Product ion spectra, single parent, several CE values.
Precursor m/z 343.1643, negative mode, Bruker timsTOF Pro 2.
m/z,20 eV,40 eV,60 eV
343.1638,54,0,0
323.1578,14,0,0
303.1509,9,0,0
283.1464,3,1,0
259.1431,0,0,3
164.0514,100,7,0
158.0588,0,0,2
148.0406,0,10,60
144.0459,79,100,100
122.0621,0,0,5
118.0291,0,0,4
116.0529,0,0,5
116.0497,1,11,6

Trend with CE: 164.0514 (C9H7FNO-) dominant early, 144.0459 (C9H6NO-) dominant late.
{"adduct": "[M-H]-", "fragments": "323.1578 C17H21F2N2O2-; 164.0514 C9H7FNO-; 148.0406 C8H6NO2-; 144.0459 C9H6NO-; 116.0497 C8H6N-", "formula": "C17H23F3N2O2", "smiles": "C1CC(C(=O)Nc2ccc(C)cc2OCC(F)(F)F)CC(C)N1C"}
